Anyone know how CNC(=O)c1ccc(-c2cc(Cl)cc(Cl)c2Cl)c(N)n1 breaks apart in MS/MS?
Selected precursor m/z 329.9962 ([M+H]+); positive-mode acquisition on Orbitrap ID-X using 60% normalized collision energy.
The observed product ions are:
{"msms": [[174.0110, 3], [201.0219, 3, "C11H6ClN2+"], [207.9722, 5], [208.9800, 9], [216.9380, 3], [235.9910, 100, "C11H6Cl2N2+"], [243.9489, 4], [270.9601, 7, "C11H6Cl3N2+"]]}
